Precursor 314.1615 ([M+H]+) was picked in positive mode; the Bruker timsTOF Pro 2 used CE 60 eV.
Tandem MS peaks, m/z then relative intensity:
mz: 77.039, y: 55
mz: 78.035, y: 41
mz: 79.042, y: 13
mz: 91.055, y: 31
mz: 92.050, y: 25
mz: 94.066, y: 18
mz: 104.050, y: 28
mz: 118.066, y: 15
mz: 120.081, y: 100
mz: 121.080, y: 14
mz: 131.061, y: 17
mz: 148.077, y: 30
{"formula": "C16H19N5O2", "smiles": "COc1cccc(CNC(=O)c2ccc(N3CCCC3)nn2)n1", "name": "N-[(6-methoxypyridin-2-yl)methyl]-6-(pyrrolidin-1-yl)pyridazine-3-carboxamide"}
